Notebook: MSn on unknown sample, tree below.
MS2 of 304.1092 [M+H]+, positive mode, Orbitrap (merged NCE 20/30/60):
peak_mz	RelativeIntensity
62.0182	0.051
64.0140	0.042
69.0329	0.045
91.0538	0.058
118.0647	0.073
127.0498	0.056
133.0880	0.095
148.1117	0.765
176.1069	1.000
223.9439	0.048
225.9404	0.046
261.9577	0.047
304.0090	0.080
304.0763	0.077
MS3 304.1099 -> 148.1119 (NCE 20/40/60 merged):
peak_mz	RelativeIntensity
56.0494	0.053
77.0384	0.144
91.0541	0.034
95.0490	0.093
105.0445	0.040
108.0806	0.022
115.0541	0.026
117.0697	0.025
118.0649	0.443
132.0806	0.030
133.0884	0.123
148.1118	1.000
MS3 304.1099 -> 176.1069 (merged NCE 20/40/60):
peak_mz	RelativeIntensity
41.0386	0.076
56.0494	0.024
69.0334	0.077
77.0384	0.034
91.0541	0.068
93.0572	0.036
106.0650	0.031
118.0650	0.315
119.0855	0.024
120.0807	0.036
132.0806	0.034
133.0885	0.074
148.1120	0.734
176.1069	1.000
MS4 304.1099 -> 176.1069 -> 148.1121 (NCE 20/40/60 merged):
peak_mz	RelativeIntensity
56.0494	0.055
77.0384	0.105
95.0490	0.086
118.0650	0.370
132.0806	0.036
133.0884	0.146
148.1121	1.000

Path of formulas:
C17H19ClNO2+ -(C7H5ClO2)-> C10H14N+
C17H19ClNO2+ -(C6H5ClO)-> C11H14NO+ -(CO)-> C10H14N+
{"formula": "C17H18ClNO2", "smiles": "CN(C(=O)C(C)(C)Oc1ccc(Cl)cc1)c1ccccc1"}
